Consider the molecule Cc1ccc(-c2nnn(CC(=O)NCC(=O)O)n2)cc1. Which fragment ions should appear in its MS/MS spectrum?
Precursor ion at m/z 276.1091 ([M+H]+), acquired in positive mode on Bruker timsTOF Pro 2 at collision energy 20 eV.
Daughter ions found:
# mz	Relative intensity	Ion
86.0240	7	C3H4NO2+
88.0395	13	C3H6NO2+
116.0343	18	C4H6NO3+
118.0655	50
131.0455	10
145.0763	100
161.0828	39	C8H9N4+
174.1027	87
187.0848	20
191.0817	54
202.0981	81
220.1081	16
233.0929	18
248.1031	17
276.1099	62	C12H14N5O3+
